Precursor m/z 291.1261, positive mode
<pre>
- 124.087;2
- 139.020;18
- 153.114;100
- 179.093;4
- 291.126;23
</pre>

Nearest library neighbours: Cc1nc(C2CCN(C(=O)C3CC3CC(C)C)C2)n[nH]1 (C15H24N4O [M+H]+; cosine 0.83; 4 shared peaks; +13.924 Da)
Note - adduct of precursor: [M+H]+
From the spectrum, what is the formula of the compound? C14H15FN4O2
Precursor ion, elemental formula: C14H16FN4O2+
Exercise: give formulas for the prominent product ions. 139.020 C7H4FO2+
Loss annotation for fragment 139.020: C7H12N4
Can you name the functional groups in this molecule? amide, phenol, benzene ring, pyrrolidine, aryl fluoride
Structure, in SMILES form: Cc1nc(C2CCN(C(=O)c3ccc(F)cc3O)C2)n[nH]1
MS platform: Bruker timsTOF Pro 2
Collision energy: 20 eV
Collision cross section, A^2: 165.2
